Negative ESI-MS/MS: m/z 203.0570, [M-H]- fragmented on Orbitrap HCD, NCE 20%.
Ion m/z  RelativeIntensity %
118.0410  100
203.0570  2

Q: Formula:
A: C9H8N4O2
Q: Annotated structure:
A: Cc1nn(-c2cccnc2)nc1C(=O)O
Q: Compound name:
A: 5-methyl-2-(pyridin-3-yl)-2H-1,2,3-triazole-4-carboxylic acid
